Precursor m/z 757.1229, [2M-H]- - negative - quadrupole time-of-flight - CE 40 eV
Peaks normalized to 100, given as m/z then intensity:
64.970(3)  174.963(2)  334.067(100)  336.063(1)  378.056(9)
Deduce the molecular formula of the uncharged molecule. C18H18ClNO4S
Structure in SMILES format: O=C(O)C1(c2ccccc2)CCN(S(=O)(=O)c2cccc(Cl)c2)CC1
Exam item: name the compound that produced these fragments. 1-(3-chlorobenzenesulfonyl)-4-phenylpiperidine-4-carboxylic acid
